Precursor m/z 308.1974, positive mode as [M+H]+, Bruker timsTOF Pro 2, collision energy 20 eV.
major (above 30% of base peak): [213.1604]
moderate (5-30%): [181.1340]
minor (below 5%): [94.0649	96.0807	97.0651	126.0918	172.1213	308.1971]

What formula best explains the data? C16H25N3O3. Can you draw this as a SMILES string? CCCNC(=O)CN1CC(OC)CC1COc1cccnc1. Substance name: 2-[(2R,4R)-4-methoxy-2-[(pyridin-3-yloxy)methyl]pyrrolidin-1-yl]-N-propylacetamide.
